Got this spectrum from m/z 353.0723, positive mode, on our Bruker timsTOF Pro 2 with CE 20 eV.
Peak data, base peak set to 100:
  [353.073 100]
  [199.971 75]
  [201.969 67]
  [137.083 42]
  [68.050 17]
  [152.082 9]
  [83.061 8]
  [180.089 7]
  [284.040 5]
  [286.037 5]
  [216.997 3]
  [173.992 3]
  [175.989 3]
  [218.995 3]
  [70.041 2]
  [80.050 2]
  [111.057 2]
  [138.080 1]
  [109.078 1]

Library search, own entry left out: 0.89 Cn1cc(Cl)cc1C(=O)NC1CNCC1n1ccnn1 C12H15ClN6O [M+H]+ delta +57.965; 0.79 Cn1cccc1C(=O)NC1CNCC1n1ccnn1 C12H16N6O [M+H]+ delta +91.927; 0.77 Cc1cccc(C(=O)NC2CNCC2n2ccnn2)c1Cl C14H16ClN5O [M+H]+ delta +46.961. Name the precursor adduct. [M+H]+. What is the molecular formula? C13H17BrN6O. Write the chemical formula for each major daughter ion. 284.040 C11H15BrN3O+; 199.971 C7H7BrNO+; 180.089 C7H10N5O+; 137.083 C6H9N4+; 83.061 C4H7N2+; 68.050 C4H6N+. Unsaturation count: 8. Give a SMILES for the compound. CCn1cc(Br)cc1C(=O)NC1CNCC1n1ccnn1.
